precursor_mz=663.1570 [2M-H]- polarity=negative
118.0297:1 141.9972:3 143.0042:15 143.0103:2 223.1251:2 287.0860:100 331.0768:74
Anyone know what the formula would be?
C16H16N2O4S
Fragment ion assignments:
287.0860 C15H15N2O2S-
Substance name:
4-({1',2'-dihydrospiro[cyclopropane-1,3'-indol]-1'-yl}sulfonyl)-1-methyl-1H-pyrrole-2-carboxylic acid
Connectivity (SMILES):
Cn1cc(S(=O)(=O)N2CC3(CC3)c3ccccc32)cc1C(=O)O
MS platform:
Bruker timsTOF Pro 2
Which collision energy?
20/40/60 eV combined
CCS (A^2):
234.8
